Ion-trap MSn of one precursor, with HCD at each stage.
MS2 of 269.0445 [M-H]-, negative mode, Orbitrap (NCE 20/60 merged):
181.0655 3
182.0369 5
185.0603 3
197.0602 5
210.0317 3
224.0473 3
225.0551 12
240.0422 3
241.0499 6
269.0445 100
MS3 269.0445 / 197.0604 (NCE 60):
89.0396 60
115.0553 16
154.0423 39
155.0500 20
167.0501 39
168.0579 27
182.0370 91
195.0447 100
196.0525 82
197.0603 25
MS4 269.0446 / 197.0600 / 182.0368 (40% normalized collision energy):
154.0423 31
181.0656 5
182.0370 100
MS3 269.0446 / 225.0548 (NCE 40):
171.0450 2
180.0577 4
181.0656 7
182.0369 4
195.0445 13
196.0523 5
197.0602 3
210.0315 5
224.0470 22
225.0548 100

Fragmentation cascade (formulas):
C15H9O5-, minus C2O3 gives C13H9O2-, minus CH3 gives C12H6O2-
C15H9O5-, minus CO2 gives C14H9O3-
Top-ranked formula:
C15H10O5
Report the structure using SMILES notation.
Cc1cc(O)c2c(c1)C(=O)c1cc(O)cc(O)c1C2=O
What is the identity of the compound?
emodin
